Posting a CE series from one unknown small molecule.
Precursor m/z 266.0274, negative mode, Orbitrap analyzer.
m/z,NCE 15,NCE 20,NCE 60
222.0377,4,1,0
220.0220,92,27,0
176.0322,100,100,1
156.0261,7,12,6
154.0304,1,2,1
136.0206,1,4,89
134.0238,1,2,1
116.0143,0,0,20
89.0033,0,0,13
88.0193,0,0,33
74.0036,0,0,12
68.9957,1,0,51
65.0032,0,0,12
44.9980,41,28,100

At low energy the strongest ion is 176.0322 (C7H5F3NO-), but at high energy 44.9980 (CHO2-) outgrows it.
Question: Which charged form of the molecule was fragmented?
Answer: [M+HCOO]-
Question: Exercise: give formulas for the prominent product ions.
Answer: 220.0220 C8H5F3NO3-, 176.0322 C7H5F3NO-, 156.0261 C7H4F2NO-, 136.0206 C7H3FNO-, 116.0143 C7H2NO-, 89.0033 C6HO-, 88.0193 C6H2N-, 74.0036 C5N-
Question: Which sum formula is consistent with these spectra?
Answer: C8H6F3NO3
Question: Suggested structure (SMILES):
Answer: O=C(O)c1cccn(CC(F)(F)F)c1=O
